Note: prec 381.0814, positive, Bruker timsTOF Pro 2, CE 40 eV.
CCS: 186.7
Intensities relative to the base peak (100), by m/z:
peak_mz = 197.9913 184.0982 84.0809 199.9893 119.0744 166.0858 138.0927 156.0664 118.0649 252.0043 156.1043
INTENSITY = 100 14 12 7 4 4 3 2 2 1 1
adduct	[M+H]+
precursor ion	C17H22BrN2O3+
formula	C17H21BrN2O3
groups	amide; lactam; alcohol; benzene ring; pyrrolidine; aryl bromide
smiles	Cc1cc(N2CC(C(=O)N3CCC(C)(O)C3)CC2=O)ccc1Br
